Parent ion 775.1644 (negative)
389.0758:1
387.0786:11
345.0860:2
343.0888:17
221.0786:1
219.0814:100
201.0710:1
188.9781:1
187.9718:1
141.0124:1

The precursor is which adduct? [2M-H]-
Determine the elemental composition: C16H21ClN2O5S
Main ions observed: 387.0786 C16H20ClN2O5S-; 343.0888 C15H20ClN2O3S-
Tentative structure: Cc1c(Cl)cc(C(=O)O)cc1S(=O)(=O)NCC1(N2CCOCC2)CC1
MS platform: Bruker timsTOF Pro 2
Which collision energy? 60 eV
Collision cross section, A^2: 264.9
